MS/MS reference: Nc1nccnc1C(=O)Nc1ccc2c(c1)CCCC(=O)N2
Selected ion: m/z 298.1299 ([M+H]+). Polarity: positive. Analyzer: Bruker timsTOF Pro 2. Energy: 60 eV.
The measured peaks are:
67.029 (47)
94.040 (100) C4H4N3+
115.055 (13) C9H7+
117.058 (14) C8H7N+
118.065 (9) C8H8N+
121.076 (20) C7H9N2+
130.065 (16) C9H8N+
131.066 (12)
132.081 (10) C9H10N+
133.077 (7) C8H9N2+
143.073 (14) C10H9N+
147.056 (13) C8H7N2O+
147.093 (6) C9H11N2+
157.077 (7) C10H9N2+
159.092 (5) C10H11N2+
185.072 (22) C11H9N2O+
